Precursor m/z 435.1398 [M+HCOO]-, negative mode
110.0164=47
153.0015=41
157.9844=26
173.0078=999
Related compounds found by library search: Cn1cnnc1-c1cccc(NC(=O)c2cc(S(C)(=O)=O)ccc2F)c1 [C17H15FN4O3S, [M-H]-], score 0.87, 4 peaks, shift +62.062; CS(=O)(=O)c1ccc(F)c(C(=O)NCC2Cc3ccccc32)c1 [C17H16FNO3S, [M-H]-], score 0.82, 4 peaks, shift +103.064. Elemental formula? C20H23FN2O3S. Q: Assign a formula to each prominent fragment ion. 173.0078 C7H6FO2S-, 153.0015 C7H5O2S-. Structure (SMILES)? CS(=O)(=O)c1ccc(F)c(C(=O)NC2CCN(Cc3ccccc3)CC2)c1. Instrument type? Bruker timsTOF Pro 2. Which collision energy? 40 eV. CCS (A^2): 205.7.
